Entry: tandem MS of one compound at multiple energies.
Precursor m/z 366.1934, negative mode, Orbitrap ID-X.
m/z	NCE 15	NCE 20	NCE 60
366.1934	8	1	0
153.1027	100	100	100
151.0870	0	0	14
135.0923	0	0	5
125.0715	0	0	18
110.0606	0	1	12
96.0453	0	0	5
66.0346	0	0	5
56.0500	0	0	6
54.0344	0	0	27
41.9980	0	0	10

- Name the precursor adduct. [M-H]-
- What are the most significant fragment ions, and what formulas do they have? 153.1027 C8H13N2O-, 151.0870 C8H11N2O-, 125.0715 C6H9N2O-, 110.0606 C6H8NO-, 54.0344 C3H4N-, 41.9980 CNO-
- what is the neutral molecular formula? C20H25N5O2
- Output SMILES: O=C(NC1CC1)C1CCCN1C(=O)NCc1cnn(Cc2ccccc2)c1
